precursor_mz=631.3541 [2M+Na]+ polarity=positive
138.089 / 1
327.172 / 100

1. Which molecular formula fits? C14H28N2O3S
2. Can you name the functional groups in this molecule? sulfonamide; morpholine
3. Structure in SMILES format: CC1CN(S(=O)(=O)NC2CCCC(C)C2C)CC(C)O1
4. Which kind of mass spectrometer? Bruker timsTOF Pro 2
5. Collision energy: 40 eV
6. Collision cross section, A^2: 261.4
